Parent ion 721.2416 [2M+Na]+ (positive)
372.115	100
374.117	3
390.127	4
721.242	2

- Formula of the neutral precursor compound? C17H20FN3O2S
- Instrument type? Bruker timsTOF Pro 2
- Energy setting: 20 eV
- Collision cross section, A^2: 275.8
